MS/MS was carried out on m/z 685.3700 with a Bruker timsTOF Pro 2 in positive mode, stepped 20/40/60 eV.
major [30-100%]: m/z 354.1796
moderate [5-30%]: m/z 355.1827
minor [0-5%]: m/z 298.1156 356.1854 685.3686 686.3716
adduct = [2M+Na]+
formula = C18H25N3O3
fragments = 354.1796 C18H25N3NaO3+
smiles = CC(C)(C)n1cc(C(=O)N(Cc2ccco2)CC2CCCO2)cn1
